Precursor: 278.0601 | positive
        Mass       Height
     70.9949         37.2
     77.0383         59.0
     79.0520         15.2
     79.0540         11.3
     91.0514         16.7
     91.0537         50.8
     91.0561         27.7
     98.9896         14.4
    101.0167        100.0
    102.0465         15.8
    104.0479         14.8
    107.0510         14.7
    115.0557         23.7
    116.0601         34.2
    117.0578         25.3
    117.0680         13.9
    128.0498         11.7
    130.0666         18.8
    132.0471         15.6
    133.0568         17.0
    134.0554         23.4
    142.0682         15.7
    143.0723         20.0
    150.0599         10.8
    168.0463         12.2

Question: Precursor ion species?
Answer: [M+H]+
Question: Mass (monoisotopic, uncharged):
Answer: 277.0521
Question: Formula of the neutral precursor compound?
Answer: C12H11N3O3S
Question: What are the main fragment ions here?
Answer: 117.0578 C8H7N+; 102.0465 C8H6+; 101.0167 C3H5N2S+; 91.0537 C7H7+; 77.0383 C6H5+
Question: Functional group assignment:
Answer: carboxylic acid; amide; benzene ring
Question: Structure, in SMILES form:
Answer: Cc1cc(C(=O)O)ccc1NC(=O)c1snnc1C
Question: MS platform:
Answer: Bruker timsTOF Pro 2
Question: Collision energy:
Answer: 60 eV
Question: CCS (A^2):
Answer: 162.9
